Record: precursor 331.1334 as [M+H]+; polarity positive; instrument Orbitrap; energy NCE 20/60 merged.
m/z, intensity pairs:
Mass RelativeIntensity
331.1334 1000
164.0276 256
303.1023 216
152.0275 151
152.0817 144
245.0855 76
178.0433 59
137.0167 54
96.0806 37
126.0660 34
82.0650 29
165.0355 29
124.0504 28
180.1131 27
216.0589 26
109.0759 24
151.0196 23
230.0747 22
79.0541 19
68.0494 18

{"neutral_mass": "330.1263", "precursor_ion": "C15H19N6OS+", "fragments": "303.1023 C13H15N6OS+; 178.0433 C8H8N3S+; 164.0276 C7H6N3S+; 152.0817 C7H10N3O+; 152.0275 C6H6N3S+", "neutral_losses": "C2H4 (ethylene) to 303.1023", "formula": "C15H18N6OS", "rdbe": "10", "groups": "aniline nitrogen; piperidine; thiophene; pyrimidine", "smiles": "CCn1c(C2CCN(c3ncnc4ccsc34)CC2)n[nH]c1=O"}
